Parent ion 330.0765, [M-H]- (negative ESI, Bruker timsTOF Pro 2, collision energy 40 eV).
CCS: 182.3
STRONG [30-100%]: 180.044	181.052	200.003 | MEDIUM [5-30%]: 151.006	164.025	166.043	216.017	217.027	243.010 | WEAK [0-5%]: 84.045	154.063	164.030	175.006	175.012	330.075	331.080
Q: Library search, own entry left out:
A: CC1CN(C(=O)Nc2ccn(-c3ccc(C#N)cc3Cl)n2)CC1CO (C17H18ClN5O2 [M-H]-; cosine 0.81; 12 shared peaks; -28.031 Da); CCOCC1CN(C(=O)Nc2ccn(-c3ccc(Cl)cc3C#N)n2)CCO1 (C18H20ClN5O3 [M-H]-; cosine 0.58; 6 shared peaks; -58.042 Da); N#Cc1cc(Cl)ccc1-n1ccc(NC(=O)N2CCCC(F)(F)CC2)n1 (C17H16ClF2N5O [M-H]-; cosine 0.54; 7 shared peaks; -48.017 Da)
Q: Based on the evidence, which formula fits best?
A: C15H14ClN5O2
Q: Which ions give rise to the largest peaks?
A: 217.027 C10H6ClN4-, 200.003 C10H3ClN3-, 181.052 C10H5N4-
Q: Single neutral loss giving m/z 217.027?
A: C5H7NO2
Q: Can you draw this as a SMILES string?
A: N#Cc1ccc(-n2ccc(NC(=O)N3CCC(O)C3)n2)c(Cl)c1
